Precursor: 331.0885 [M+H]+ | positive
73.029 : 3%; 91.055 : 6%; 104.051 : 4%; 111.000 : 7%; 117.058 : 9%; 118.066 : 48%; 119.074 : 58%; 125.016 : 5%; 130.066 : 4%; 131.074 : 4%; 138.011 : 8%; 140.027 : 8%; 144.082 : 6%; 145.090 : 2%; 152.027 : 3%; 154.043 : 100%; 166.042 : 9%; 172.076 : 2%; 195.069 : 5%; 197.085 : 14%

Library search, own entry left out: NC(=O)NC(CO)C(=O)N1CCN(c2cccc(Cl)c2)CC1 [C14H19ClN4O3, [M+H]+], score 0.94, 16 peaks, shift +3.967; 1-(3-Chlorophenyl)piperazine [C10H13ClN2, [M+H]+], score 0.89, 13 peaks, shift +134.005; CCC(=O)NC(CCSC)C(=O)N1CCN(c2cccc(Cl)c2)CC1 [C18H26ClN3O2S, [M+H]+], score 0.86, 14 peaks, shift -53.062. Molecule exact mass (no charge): 330.0805. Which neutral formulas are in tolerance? C14H17Cl2FN4 (-0.6 ppm), C21H15O2P (+0.8 ppm), C14H19ClN2O3S (+2.2 ppm), C12H21ClFO5P (+4.0 ppm), C11H23ClN2O3S2 (-8.0 ppm); 86 CHNOPSFCl formulas within 10 ppm. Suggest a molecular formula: C14H19ClN2O3S. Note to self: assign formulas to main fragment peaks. 197.085 C10H14ClN2+, 166.042 C9H9ClN+, 154.043 C8H9ClN+, 140.027 C7H7ClN+, 138.011 C7H5ClN+, 119.074 C8H9N+, 118.066 C8H8N+, 117.058 C8H7N+. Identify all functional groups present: amide; sulfone; aniline nitrogen; benzene ring; piperazine; aryl chloride. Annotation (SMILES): CS(=O)(=O)CCC(=O)N1CCN(c2cccc(Cl)c2)CC1. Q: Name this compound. 1-[4-(3-chlorophenyl)piperazin-1-yl]-3-methanesulfonylpropan-1-one. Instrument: Bruker timsTOF Pro 2. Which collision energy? 60 eV. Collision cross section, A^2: 169.8.
